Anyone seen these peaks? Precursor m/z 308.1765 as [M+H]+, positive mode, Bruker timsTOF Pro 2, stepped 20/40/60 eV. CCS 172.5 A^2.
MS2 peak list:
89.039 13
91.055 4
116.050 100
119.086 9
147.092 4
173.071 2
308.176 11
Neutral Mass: 307.1685
Formula: C19H21N3O
Smiles: Cc1cccc(CCNC(=O)N(C)Cc2cccc(C#N)c2)c1
